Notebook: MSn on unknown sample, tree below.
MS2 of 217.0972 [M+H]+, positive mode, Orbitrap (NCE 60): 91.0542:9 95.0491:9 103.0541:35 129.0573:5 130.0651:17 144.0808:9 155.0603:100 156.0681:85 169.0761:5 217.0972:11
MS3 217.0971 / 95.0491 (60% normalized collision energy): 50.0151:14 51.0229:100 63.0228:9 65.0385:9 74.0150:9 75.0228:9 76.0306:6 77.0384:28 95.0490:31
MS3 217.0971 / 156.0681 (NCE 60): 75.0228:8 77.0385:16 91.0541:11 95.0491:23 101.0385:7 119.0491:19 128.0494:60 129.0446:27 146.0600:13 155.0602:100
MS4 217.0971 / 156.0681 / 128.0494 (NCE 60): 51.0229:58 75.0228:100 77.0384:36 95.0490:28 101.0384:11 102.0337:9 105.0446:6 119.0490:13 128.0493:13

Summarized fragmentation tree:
C12H13N2O2+, minus C2H5O2 gives C10H8N2+, minus CH2N gives C9H6N+
{"formula": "C12H12N2O2", "smiles": "Cc1ccc(-n2nc(C(=O)O)cc2C)cc1"}
